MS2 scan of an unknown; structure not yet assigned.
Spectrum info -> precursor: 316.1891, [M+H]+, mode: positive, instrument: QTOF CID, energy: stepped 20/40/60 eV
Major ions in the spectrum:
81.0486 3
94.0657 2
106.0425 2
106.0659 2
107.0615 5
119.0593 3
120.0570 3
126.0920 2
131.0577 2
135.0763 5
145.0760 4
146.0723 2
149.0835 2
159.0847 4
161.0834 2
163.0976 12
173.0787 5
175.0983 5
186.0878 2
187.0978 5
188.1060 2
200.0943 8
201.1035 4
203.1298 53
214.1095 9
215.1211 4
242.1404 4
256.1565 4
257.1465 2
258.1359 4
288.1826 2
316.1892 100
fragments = 214.1095 C11H12N5+, 203.1298 C11H15N4+, 200.0943 C10H10N5+, 187.0978 C10H11N4+, 175.0983 C9H11N4+, 163.0976 C8H11N4+, 120.0570 C6H6N3+, 107.0615 C6H7N2+
formula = C15H21N7O
rdbe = 9
groups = methoxy; pyrrolidine; pyrimidine
smiles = c1nc(NC2CC2)cc(N2CC(OC)C(c3cn(C)nn3)C2)n1
